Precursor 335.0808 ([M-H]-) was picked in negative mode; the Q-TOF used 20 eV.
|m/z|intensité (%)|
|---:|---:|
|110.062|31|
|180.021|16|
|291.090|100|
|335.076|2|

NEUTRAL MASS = 336.0877
CANDIDATE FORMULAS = C16H17ClN2O4 (+1.2 ppm), C8H15F3N4O7 (-3.6 ppm), C12H15F3N4O2S (+3.9 ppm), C13H14FN6O2P (-5.7 ppm), C8H22FN4O3PS2 (+7.7 ppm); 95 CHNOPSFCl formulas within 10 ppm
FORMULA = C16H17ClN2O4
FRAGMENTS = 291.090 C15H16ClN2O2-; 180.021 C9H7ClNO-; 110.062 C6H8NO-
SMILES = c1cc(Cl)ccc1C(=O)N1CCN(C(=O)C2(C(=O)O)CC2)CC1
